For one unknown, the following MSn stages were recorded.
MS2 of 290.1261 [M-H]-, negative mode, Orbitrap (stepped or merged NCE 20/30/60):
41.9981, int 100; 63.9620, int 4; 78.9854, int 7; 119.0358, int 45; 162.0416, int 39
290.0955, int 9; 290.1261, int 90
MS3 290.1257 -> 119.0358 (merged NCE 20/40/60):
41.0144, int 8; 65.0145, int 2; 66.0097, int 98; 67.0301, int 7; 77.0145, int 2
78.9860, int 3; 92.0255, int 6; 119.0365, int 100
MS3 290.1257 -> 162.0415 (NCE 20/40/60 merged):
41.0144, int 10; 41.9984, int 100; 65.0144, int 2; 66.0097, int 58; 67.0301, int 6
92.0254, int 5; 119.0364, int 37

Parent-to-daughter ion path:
C13H16N5O3- -(C8H13NO3)-> C5H3N4-
C13H16N5O3- -(C7H12O2)-> C6H4N5O-
Q: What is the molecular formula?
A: C13H17N5O3
Q: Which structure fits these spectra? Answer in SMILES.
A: CCC(CC)(CNC(=O)c1nc2ncccn2n1)C(=O)O
